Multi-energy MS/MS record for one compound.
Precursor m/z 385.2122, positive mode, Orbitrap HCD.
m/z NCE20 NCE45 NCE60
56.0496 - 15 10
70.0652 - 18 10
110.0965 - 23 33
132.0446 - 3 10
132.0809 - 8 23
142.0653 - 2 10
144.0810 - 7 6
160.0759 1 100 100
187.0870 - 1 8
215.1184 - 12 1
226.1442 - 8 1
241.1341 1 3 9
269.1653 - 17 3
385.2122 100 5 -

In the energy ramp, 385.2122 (C22H29N2O4+) starts as the base peak and 160.0759 (C10H10NO+) ends as it.
1. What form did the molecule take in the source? [M+H]+
2. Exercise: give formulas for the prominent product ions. 269.1653 C17H21N2O+, 215.1184 C13H15N2O+, 160.0759 C10H10NO+, 132.0809 C9H10N+, 110.0965 C7H12N+, 70.0652 C4H8N+, 56.0496 C3H6N+
3. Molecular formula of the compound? C22H28N2O4
4. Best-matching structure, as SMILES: C(OC)=C(C(=O)OC)C1CC2N(CCC23C(=O)Nc2ccccc23)CC1CC
